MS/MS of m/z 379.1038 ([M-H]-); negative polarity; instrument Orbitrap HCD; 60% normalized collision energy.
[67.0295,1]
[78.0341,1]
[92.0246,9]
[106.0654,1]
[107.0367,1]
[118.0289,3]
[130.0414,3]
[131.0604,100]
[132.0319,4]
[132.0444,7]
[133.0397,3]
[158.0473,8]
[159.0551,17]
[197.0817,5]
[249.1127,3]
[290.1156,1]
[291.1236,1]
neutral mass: 380.1121
formula: C19H16N4O5
precursor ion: C19H15N4O5-
fragments: 132.0444 C8H6NO-, 118.0289 C7H4NO-, 92.0246 C4H2N3-
name: 5-))2-)4-(Carboxymethyl)anilino(pyrimidin-4-yl(amino(-2-hydroxybenzoic acid
smiles: O=C(O)Cc1ccc(Nc2nccc(Nc3ccc(O)c(C(=O)O)c3)n2)cc1
